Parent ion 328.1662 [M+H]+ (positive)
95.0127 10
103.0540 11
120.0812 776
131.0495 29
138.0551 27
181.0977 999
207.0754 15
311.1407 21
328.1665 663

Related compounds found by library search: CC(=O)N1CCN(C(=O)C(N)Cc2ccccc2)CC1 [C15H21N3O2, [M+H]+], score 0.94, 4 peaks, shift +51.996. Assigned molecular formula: C18H21N3O3. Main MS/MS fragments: 181.0977 C9H13N2O2+; 120.0812 C8H10N+. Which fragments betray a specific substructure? 120.0812 = phenylalanine immonium. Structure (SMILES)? NC(Cc1ccccc1)C(=O)N1CCN(C(=O)c2ccco2)CC1. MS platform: Bruker timsTOF Pro 2. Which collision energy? 20 eV. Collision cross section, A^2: 174.5.
